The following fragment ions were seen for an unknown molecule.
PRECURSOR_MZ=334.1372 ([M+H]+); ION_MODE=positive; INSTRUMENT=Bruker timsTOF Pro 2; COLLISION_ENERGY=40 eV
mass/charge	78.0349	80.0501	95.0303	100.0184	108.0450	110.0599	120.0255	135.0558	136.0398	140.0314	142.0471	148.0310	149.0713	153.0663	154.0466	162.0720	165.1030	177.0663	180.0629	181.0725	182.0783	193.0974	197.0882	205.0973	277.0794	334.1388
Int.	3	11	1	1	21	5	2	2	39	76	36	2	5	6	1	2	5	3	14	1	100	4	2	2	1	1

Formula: C17H17F2N3O2
Groups: amide, aniline nitrogen, benzene ring, pyridine, pyrrolidine, aryl fluoride
Smiles: n1(C)ccc(C(=O)NC2CCN(c3c(F)cccc3F)C2)cc1=O
